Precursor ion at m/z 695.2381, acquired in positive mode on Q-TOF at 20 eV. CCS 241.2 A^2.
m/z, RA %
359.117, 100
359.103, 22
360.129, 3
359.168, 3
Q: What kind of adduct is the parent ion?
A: [2M+Na]+
Q: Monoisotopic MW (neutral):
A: 336.1256
Q: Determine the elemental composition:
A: C15H20N4O3S
Q: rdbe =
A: 8
